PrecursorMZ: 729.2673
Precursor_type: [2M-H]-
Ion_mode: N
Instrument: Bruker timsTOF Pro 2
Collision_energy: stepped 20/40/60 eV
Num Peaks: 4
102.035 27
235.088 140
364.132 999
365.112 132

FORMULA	C20H19N3O4
FRAGMENTS	364.132 C20H18N3O4-; 235.088 C15H11N2O-
SMILES	CC(CNC(=O)c1nn(Cc2ccccc2)c(=O)c2ccccc12)C(=O)O
